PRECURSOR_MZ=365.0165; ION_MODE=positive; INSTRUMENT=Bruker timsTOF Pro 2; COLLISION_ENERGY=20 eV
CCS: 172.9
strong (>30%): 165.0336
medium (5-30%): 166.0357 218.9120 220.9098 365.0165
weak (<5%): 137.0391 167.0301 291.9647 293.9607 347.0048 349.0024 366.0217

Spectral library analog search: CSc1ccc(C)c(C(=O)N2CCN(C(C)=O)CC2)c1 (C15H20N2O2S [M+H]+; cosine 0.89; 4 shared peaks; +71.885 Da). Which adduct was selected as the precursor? [M+H]+. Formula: C12H17BrN2O4S. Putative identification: 2-(5-bromo-2-ethoxybenzenesulfonamido)-N,N-dimethylacetamide. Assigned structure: c1cc(OCC)c(S(=O)(=O)NCC(=O)N(C)C)cc1Br.
